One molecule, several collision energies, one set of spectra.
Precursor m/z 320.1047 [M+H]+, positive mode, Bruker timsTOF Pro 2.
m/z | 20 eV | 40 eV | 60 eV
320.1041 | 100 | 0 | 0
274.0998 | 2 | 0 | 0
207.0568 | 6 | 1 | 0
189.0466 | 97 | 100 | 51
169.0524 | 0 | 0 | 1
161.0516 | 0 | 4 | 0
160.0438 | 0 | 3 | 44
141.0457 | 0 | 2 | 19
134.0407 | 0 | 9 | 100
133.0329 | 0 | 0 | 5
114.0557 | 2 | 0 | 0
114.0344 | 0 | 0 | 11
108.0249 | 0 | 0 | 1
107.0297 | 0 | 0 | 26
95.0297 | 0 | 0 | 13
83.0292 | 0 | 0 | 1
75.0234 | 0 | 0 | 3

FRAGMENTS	189.0466 C10H6FN2O+, 160.0438 C9H5FN2+, 95.0297 C6H4F+
FORMULA	C15H14FN3O4
SMILES	O=C(c1ccn(-c2ccc(F)cc2)n1)N1CCC(O)(C(=O)O)C1
